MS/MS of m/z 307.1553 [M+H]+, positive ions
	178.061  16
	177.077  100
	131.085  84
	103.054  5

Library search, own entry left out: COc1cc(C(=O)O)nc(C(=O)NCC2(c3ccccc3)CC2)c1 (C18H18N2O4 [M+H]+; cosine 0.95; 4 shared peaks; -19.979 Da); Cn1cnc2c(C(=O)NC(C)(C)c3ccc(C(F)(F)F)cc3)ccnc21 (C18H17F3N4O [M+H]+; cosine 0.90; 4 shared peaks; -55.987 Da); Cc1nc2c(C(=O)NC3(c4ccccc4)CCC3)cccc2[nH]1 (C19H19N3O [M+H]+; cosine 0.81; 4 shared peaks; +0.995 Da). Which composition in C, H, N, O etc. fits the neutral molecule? C18H18N4O. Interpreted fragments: 177.077 C8H9N4O+; 131.085 C10H11+; 103.054 C8H7+. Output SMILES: Cn1cnc2c(C(=O)NC3(c4ccccc4)CCC3)ccnc21. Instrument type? Orbitrap ID-X. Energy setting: 20% (normalized).
